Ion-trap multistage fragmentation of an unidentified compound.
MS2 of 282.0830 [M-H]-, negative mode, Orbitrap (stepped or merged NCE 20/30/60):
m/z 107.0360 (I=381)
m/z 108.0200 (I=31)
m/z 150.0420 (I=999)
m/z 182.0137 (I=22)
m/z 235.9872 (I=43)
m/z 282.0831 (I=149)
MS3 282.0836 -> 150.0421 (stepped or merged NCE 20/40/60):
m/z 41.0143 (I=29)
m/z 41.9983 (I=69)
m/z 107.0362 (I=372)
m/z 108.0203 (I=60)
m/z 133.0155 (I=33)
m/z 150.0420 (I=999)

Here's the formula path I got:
C10H12N5O5- -(C5H8O4)-> C5H4N5O-
So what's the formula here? C10H13N5O5. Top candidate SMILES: Nc1[nH]c(=O)nc2c1ncn2C1OC(CO)C(O)C1O. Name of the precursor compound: isoguanosine. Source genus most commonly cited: Croton.
